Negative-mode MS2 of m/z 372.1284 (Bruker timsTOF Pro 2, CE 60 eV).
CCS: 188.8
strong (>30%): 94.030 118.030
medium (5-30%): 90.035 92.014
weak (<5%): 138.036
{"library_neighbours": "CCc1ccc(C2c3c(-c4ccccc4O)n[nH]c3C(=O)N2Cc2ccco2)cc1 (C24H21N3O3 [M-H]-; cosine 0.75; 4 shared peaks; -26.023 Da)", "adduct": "[M-H]-", "formula": "C18H17F2N5O2", "smiles": "O=C(c1cccc(OCC(F)F)n1)N(Cc1ccccc1)Cc1c[nH]nn1"}
